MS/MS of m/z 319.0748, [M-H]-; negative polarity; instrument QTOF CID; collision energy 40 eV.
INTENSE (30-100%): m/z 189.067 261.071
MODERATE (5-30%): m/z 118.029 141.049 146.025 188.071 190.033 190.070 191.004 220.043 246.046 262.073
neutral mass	320.0831
fragments	261.071 C13H13N2O2S-; 246.046 C12H10N2O2S-; 188.071 C11H10NO2-; 146.025 C8H4NO2-; 141.049 C6H9N2S-
formula	C15H16N2O4S
rdbe	9
smiles	CCN(C(=O)c1cccc(OCC(=O)O)c1)c1nc(C)cs1
